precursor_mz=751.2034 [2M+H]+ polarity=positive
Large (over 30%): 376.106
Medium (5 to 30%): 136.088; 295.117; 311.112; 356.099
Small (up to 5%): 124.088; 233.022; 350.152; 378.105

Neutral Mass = 375.0977
Formula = C14H16F3N5O2S
Smiles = Cc1nnc(CNc2ccc(S(N)(=O)=O)cc2C(F)(F)F)n1C1CC1
Name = 4-{[(4-cyclopropyl-5-methyl-4H-1,2,4-triazol-3-yl)methyl]amino}-3-(trifluoromethyl)benzene-1-sulfonamide
Instrument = Bruker timsTOF Pro 2
Collision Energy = stepped 20/40/60 eV
Ccs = 238.8
